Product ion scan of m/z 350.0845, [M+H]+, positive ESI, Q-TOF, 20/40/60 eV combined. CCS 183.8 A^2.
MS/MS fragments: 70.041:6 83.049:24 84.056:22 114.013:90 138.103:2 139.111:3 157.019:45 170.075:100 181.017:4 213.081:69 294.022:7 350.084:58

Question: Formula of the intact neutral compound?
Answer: C15H16ClN5OS
Question: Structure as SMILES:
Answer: CC(C)Cn1ncnc1CSc1nnc(-c2ccccc2Cl)o1
